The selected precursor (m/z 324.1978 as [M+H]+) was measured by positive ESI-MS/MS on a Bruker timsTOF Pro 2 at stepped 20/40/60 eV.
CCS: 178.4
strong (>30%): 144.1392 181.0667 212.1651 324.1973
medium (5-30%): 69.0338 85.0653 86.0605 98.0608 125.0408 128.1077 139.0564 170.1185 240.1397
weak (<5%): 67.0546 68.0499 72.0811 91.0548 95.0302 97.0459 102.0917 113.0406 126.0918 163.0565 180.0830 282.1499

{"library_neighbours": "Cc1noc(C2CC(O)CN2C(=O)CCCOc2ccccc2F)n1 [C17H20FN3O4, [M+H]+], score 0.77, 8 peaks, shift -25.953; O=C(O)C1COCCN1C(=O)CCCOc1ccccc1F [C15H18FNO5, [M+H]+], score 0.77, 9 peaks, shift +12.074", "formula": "C18H26FNO3", "fragments": "212.1651 C12H22NO2+, 181.0667 C10H10FO2+, 144.1392 C8H18NO+, 128.1077 C7H14NO+, 86.0605 C4H8NO+", "smiles": "CC(C)N(C(=O)CCCOc1ccccc1F)C1CCOCC1", "name": "4-(2-fluorophenoxy)-N-(oxan-4-yl)-N-(propan-2-yl)butanamide"}
